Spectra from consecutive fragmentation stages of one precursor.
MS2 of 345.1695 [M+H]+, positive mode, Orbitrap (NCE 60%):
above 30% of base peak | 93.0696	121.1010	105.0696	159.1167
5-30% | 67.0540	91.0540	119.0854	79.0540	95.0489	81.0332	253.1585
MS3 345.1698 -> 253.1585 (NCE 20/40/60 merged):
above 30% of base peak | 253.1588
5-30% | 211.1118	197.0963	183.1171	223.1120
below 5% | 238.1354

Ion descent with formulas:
C20H25O5+ -(C2H4O4)-> C18H21O+
Question: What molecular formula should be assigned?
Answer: C20H24O5
Question: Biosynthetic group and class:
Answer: Terpenoids; Diterpenoids; Halimane diterpenoids
Question: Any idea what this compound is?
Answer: Isochiliolide lactone
Question: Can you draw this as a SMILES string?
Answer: CC1CCC2(C)C3(C)CCC2(OC3=O)C12CC(c1ccoc1)OC2=O
